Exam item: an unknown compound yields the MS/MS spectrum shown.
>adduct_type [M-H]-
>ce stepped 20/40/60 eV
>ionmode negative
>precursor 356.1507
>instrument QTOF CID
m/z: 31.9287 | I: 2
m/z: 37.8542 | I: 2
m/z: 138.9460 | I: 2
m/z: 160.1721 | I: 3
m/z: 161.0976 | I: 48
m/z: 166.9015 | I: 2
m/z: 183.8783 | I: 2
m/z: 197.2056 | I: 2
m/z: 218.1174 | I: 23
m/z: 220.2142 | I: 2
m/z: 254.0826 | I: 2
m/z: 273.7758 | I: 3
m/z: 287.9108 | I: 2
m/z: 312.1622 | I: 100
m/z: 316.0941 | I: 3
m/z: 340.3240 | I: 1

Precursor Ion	C20H22NO5-
Formula	C20H23NO5
Smiles	Cc1oc(CN(C)C(=O)C2(c3ccccc3)CCOCC2)cc1C(=O)O
